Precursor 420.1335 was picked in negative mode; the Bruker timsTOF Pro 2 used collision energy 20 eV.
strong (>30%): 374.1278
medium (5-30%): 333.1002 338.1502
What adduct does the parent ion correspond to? [M+HCOO]-
From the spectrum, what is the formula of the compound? C19H22ClN3O3
Annotated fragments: 374.1278 C19H21ClN3O3-; 338.1502 C19H20N3O3-; 333.1002 C17H18ClN2O3-
Losses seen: CH2O2 (formic acid from the adduct) to 374.1278
Assigned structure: Cc1ccccc1C(=O)NC1CCN(C(=O)Cc2c(C)noc2Cl)CC1
